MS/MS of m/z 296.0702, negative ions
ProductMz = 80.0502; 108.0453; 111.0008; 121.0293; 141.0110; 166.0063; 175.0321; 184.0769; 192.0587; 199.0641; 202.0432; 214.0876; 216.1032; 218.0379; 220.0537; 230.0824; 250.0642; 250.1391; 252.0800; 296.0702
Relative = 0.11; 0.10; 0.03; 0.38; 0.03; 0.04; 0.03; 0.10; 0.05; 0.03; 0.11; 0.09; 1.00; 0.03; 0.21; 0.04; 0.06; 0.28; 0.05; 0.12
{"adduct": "[M-H]-", "formula": "C14H16ClNO4", "smiles": "COC1CCN(C(=O)c2ccc(C(=O)O)cc2Cl)CC1", "instrument": "Orbitrap ID-X", "collision_energy": "NCE 30%"}
